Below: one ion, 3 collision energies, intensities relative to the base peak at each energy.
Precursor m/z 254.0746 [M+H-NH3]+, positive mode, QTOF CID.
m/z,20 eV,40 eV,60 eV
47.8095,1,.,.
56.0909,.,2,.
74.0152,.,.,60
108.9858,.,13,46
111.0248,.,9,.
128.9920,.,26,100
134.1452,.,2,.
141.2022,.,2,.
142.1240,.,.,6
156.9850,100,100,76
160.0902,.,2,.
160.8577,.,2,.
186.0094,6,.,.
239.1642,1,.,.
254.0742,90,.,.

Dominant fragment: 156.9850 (C7H3ClFO+) at low energy, 128.9920 (C6H3ClF+) at high energy.
- Formula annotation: C13H16ClFN2O
- What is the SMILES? CC1C(N)CCCN1C(=O)c1ccc(Cl)cc1F
